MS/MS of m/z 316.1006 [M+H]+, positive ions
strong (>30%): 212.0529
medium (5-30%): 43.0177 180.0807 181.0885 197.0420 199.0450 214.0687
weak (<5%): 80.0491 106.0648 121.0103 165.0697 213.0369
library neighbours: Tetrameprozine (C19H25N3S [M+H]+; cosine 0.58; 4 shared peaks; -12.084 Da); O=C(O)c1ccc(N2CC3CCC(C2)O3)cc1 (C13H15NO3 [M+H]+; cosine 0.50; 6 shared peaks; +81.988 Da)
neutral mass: 315.0929
formula: C17H17NO3S
rdbe: 10
groups: ester; amide; benzene ring
smiles: CC(=O)Nc1ccc(Sc2ccccc2COC(C)=O)cc1
name: 2-{[4-(acetylamino)phenyl]sulfanyl}benzyl acetate
instrument: Orbitrap ID-X
collision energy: NCE 60%
